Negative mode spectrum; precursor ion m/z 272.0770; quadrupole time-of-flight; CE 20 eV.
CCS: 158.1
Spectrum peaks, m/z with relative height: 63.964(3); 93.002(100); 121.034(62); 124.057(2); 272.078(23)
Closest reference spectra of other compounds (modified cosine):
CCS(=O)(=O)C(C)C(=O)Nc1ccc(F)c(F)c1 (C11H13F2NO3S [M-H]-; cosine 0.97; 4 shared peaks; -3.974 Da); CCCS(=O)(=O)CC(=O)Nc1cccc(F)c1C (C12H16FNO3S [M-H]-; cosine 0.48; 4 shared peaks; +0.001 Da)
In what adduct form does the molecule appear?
[M-H]-
MolecularFormula:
C12H16FNO3S
Major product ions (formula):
121.034 C4H9O2S-; 93.002 C2H5O2S-; 63.964 O2S-
Structure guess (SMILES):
Fc1ccc(C)c(NC(=O)C(C)S(=O)(=O)CC)c1
